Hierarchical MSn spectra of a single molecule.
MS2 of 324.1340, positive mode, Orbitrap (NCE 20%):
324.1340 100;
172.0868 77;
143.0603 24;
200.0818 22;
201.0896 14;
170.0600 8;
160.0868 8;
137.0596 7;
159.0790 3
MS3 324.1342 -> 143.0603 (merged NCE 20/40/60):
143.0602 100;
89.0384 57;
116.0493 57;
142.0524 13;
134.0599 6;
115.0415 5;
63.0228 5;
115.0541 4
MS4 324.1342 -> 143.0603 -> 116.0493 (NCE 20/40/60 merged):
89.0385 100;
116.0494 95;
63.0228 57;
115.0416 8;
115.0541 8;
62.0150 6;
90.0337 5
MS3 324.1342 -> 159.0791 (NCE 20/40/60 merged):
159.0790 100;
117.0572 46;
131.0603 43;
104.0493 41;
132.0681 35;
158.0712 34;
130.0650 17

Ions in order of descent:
C18H18N3O3+ -(C9H11NO3)-> C9H7N2+ -(CHN)-> C8H6N+
C18H18N3O3+ -(C9H9O3)-> C9H9N3+
{"adduct": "[M+H]+", "formula": "C18H17N3O3", "smiles": "COc1ccccc1OCC(=O)NN=Cc1c[nH]c2ccccc12", "name": "N'-[(E)-1H-indol-3-ylmethylidene]-2-(2-methoxyphenoxy)acetohydrazide"}
